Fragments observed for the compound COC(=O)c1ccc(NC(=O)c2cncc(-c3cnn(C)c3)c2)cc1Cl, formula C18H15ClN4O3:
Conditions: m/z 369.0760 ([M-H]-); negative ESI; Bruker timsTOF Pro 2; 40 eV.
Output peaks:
Short	283.053
Medium	209.996 [C9H5ClNO3-] / 150.983 / 151.991 [C7H3ClNO-] / 309.054 [C16H10ClN4O-] / 174.019 [C9H4NO3-]
Tall	158.072 [C9H8N3-] / 369.076 [C18H14ClN4O3-] / 310.063
Collision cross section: 195.7
